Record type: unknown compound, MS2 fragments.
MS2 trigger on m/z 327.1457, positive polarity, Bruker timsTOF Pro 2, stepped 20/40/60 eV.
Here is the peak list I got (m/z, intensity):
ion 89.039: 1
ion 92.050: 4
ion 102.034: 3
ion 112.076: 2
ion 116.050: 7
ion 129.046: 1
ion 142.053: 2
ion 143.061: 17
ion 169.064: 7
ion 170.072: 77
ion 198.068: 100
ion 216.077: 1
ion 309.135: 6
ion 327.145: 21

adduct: [M+H]+
neutral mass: 326.1379
precursor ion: C17H19N4O3+
fragments: 198.068 C11H8N3O+, 170.072 C10H8N3+, 143.061 C9H7N2+
formula: C17H18N4O3
rdbe: 11
groups: carboxylic acid; amide; aniline nitrogen; benzene ring; piperidine
smiles: O=C(O)C1CCCN(C(=O)c2cccc(Nc3cnccn3)c2)C1
